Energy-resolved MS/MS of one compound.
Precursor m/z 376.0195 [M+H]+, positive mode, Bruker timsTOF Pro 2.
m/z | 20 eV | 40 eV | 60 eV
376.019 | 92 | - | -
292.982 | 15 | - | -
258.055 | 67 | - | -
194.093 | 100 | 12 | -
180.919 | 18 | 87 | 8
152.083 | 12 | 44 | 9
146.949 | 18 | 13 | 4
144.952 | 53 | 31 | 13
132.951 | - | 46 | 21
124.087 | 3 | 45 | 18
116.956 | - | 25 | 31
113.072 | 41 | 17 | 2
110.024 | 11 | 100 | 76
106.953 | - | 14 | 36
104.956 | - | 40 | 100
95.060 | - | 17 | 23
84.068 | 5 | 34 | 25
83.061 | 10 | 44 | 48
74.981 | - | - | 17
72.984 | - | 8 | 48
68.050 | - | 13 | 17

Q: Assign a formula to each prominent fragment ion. 292.982 C9H10ClN2O3S2+, 258.055 C9H12N3O4S+, 194.093 C9H12N3O2+, 180.919 C4H2ClO2S2+, 152.083 C7H10N3O+, 124.087 C6H10N3+, 116.956 C4H2ClS+, 113.072 C5H9N2O+. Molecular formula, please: C13H14ClN3O4S2. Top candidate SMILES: Cc1cc(C(=O)N2CCN(S(=O)(=O)c3ccc(Cl)s3)CC2)no1.
